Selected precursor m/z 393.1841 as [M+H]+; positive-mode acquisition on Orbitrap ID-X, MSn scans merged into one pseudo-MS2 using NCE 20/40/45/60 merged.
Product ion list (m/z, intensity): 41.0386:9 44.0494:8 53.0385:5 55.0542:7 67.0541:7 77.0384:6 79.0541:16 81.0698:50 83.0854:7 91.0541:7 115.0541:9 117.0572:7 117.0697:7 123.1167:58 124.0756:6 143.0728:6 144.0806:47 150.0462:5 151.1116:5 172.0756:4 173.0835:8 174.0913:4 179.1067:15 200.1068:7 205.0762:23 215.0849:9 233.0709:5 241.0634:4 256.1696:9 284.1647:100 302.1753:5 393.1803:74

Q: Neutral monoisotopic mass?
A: 392.1770
Q: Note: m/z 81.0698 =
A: C6H9+
Q: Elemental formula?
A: C20H28N2O4S
Q: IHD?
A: 8
Q: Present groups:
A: amide; ketone; sulfonamide; benzene ring
Q: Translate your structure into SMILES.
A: Cc1ccc(S(=O)(=O)N(C)C)cc1NC(=O)C12CCC(C)(C(=O)C1)C2(C)C
Q: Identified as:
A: N-{5-[(dimethylamino)sulfonyl]-2-methylphenyl}-4,7,7-trimethyl-3-oxobicyclo[2.2.1]heptane-1-carboxamide
